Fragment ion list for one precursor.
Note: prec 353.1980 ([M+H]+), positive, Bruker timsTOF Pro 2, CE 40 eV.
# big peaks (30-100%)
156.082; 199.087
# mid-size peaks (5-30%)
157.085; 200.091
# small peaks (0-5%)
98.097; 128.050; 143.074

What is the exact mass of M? 352.1899. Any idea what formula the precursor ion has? C20H25N4O2+. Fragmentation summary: 199.087 C12H11N2O+, 156.082 C11H10N+, 128.050 C9H6N+. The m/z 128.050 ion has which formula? C9H6N+. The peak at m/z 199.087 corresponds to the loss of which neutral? C8H14N2O. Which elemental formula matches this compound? C20H24N4O2. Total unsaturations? 11. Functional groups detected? lactam, urea, benzene ring, pyridine, piperazine. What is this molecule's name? 3-oxo-N-[2-(quinolin-2-yl)ethyl]-decahydroquinoxaline-1-carboxamide. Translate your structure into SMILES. O=C1CN(C(=O)NCCc2ccc3ccccc3n2)C2CCCCC2N1.
